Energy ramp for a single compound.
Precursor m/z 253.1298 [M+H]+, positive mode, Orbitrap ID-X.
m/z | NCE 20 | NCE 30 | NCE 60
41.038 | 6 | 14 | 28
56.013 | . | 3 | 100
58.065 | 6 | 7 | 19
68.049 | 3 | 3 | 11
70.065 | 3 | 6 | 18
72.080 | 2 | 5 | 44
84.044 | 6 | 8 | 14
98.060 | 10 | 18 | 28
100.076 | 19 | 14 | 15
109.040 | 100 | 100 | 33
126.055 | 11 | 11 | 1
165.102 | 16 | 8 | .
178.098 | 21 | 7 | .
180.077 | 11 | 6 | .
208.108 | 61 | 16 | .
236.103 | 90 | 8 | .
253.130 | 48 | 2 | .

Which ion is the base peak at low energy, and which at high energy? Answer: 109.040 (C5H5N2O+) and 56.013 (C2H2NO+), respectively.
Interpreted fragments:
236.103 C11H14N3O3+, 208.108 C10H14N3O2+, 180.077 C8H10N3O2+, 178.098 C9H12N3O+, 165.102 C9H13N2O+, 126.055 C6H8NO2+, 109.040 C5H5N2O+, 100.076 C5H10NO+
Formula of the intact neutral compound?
C11H16N4O3
Best-matching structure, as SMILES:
CC1CN(C(N)=O)CC(c2nc(C3CC3)no2)O1
